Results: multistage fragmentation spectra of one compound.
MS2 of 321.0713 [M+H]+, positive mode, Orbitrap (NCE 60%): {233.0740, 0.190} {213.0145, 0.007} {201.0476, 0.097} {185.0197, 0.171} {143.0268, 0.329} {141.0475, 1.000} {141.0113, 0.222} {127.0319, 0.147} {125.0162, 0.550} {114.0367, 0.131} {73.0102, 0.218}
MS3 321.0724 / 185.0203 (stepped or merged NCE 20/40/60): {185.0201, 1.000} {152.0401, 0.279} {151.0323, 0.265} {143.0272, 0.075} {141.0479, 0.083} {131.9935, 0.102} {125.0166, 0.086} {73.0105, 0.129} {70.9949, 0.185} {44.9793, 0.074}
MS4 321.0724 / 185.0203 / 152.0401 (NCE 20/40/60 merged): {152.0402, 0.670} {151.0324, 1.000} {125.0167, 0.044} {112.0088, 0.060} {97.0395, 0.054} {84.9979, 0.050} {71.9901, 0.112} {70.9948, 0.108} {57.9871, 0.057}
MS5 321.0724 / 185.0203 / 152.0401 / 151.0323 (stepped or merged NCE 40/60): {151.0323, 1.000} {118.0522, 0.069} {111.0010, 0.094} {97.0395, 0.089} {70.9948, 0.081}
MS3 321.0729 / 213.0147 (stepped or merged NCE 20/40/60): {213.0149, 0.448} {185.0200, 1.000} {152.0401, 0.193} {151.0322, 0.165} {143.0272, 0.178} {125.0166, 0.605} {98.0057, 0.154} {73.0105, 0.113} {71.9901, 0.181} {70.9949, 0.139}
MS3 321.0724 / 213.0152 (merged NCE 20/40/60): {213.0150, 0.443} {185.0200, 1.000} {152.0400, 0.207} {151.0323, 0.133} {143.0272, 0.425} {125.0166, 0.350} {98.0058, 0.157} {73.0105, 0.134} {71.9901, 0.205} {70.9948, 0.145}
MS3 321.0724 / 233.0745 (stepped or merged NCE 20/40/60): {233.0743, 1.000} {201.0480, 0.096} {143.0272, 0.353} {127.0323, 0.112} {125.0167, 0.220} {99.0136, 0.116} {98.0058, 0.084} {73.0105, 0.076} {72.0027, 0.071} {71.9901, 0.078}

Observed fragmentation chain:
C15H17N2O2S2+, minus C8H8O2 gives C7H9N2S2+, minus HS gives C7H8N2S+, minus H gives C7H7N2S+
C15H17N2O2S2+, minus C7H8O gives C8H9N2OS2+
C15H17N2O2S2+, minus C7H8O gives C8H9N2OS2+
C15H17N2O2S2+, minus C3H4OS gives C12H13N2OS+
{"formula": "C15H16N2O2S2", "smiles": "COc1ccccc1C1SC(C)C(=O)N1c1ncc(C)s1"}
